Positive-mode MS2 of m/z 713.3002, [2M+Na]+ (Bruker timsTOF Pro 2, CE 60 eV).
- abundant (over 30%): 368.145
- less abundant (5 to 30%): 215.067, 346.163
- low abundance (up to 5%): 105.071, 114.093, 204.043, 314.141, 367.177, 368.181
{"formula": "C17H22F3NO3", "precursor_ion": "C34H44F6N2NaO6+", "smiles": "OCC1CC(OC)CN1C(=O)c1ccc(C(C)(C)C(F)(F)F)cc1", "name": "[(2S,4R)-4-methoxy-1-[4-(1,1,1-trifluoro-2-methylpropan-2-yl)benzoyl]pyrrolidin-2-yl]methanol"}
